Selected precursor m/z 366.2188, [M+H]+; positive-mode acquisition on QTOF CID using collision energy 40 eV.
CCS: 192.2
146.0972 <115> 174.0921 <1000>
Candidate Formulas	C9H26F3N9O3 (+1.2 ppm), C22H27N3O2 (+3.3 ppm), C14H28F5N3O2 (+3.7 ppm), C12H31N9S2 (-7.8 ppm), C15H32N3O5P (+9.8 ppm); 34 CHNOPSFCl formulas within 10 ppm
Formula	C22H27N3O2
Fragments	174.0921 C11H12NO+, 146.0972 C10H12N+
Smiles	CN(C)C(=O)C(Cc1ccccc1)NCc1ccc2c(c1)CCC(=O)N2C
